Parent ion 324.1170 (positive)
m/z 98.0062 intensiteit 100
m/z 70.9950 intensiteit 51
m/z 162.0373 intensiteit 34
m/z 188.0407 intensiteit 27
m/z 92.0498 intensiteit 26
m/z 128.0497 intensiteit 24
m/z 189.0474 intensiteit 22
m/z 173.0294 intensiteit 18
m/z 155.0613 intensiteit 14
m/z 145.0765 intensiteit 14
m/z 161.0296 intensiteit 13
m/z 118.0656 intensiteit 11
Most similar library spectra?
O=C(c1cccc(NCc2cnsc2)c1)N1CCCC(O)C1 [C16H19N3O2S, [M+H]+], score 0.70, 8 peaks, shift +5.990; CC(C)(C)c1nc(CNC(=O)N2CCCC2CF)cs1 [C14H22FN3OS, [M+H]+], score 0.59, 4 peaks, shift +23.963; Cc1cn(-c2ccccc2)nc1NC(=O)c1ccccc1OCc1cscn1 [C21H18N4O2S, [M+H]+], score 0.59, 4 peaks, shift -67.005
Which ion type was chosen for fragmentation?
[M+H]+
Molecular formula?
C18H17N3OS
Peak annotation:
189.0474 C10H9N2S+, 188.0407 C10H8N2S+, 173.0294 C10H7NS+, 98.0062 C4H4NS+, 92.0498 C6H6N+
Give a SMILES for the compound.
CN(C(=O)c1cccc(NCc2cscn2)c1)c1ccccc1
Structure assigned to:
N-methyl-N-phenyl-3-{[(1,3-thiazol-4-yl)methyl]amino}benzamide
Instrument:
Bruker timsTOF Pro 2
CE:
60 eV
Collision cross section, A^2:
174.1
